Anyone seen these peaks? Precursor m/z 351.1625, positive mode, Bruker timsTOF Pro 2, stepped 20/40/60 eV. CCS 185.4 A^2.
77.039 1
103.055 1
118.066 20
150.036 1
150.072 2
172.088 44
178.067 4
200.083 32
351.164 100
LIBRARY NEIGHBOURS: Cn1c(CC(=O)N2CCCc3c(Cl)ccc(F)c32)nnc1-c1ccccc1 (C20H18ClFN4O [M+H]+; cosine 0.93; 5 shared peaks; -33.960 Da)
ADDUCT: [M+H]+
NEUTRAL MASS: 350.1543
FORMULA: C20H19FN4O
FRAGMENTS: 200.083 C11H10N3O+; 178.067 C10H9FNO+
SMILES: Cn1c(CC(=O)N2CCCc3cccc(F)c32)nnc1-c1ccccc1
